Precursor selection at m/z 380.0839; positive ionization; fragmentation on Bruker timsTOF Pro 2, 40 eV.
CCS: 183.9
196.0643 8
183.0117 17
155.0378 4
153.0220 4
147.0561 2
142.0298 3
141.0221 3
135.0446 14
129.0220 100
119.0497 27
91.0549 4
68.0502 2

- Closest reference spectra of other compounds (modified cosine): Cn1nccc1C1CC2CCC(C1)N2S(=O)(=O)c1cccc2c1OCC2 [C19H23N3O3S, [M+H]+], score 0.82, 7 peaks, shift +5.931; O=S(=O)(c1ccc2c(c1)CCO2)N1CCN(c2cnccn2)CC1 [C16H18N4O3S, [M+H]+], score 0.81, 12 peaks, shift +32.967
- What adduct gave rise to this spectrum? [M+H]+
- Possible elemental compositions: C17H18ClN3O3S (+2.3 ppm), C22H15ClFNO2 (-2.4 ppm), C13H14N7O5P (-7.3 ppm), C9H17Cl2F2N7O3 (+7.5 ppm); 151 CHNOPSFCl formulas within 10 ppm
- State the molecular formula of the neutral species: C17H18ClN3O3S
- Which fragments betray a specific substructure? 91.0549 = benzyl/tropylium
- Notes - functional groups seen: sulfonamide; benzene ring; pyridine; piperazine; aryl chloride
- Putative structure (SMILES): O=S(=O)(c1ccc2c(c1)CCO2)N1CCN(c2ncccc2Cl)CC1
- What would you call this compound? 1-(3-chloropyridin-2-yl)-4-(2,3-dihydro-1-benzofuran-5-sulfonyl)piperazine
